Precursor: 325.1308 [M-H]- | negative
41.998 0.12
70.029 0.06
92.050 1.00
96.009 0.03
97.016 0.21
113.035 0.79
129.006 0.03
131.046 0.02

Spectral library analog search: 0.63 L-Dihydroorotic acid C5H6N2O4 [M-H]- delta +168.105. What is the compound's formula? C17H18N4O3. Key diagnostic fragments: 41.998 = cyanate. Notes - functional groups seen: amide, urea, benzene ring. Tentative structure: O=C(CCC(=O)Nc1ccccc1)NNC(=O)Nc1ccccc1. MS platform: Orbitrap ID-X. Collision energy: NCE 60.
